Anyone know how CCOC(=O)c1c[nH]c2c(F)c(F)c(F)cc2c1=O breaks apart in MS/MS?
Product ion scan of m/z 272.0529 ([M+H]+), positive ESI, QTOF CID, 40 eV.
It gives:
'143.010','9'
'170.022','69'
'182.022','24'
'198.017','47'
'226.012','100'
Ion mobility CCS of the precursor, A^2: 148.1
